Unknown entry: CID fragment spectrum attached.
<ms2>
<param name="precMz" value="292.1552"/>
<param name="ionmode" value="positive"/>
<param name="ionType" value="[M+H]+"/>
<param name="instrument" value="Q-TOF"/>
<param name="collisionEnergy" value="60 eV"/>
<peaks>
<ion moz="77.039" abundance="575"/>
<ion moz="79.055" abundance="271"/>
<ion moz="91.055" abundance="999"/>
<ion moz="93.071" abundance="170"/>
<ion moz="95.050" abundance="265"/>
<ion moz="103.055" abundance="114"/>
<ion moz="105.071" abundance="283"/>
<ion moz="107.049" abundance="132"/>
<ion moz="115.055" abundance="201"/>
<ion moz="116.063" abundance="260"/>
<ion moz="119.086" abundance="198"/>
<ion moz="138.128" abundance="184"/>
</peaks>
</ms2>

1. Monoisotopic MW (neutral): 291.1471
2. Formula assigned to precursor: C16H22NO4+
3. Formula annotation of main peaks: 105.071 C8H9+, 95.050 C6H7O+, 91.055 C7H7+, 79.055 C6H7+, 77.039 C6H5+
4. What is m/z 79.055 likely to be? C6H7+
5. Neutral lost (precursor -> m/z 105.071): C8H13NO4
6. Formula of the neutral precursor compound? C16H21NO4
7. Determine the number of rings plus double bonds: 7
8. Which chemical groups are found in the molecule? carboxylic acid; amide; furan
9. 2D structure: C1C(C(=O)O)CC1C(=O)N1Cc2ccoc2CC(C)(C)C1
